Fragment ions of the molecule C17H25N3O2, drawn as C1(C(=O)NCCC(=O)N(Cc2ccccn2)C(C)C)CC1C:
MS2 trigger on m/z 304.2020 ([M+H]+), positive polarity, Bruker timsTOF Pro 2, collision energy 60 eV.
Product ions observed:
peak 92.050 999 <C6H6N+>
peak 83.050 632 <C5H7O+>
peak 109.077 245 <C6H9N2+>
peak 80.050 73 <C5H6N+>
peak 65.039 47 <C5H5+>
peak 151.124 26 <C9H15N2+>
CCS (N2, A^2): 169.5
